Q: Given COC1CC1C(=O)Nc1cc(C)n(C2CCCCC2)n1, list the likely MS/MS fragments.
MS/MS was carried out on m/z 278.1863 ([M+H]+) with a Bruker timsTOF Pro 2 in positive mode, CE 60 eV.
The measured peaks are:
<peaks>
68.049 (14) [C4H6N+]
78.034 (25) [C5H4N+]
81.045 (19) [C4H5N2+]
83.060 (9) [C4H7N2+]
92.050 (29) [C6H6N+]
93.058 (12) [C6H7N+]
95.061 (45) [C5H7N2+]
97.064 (12)
98.072 (42) [C4H8N3+]
108.056 (59) [C5H6N3+]
109.076 (80) [C6H9N2+]
119.061 (47) [C7H7N2+]
120.056 (19) [C6H6N3+]
121.063 (10)
134.071 (12) [C7H8N3+]
136.087 (100) [C7H10N3+]
</peaks>
CCS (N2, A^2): 171.4
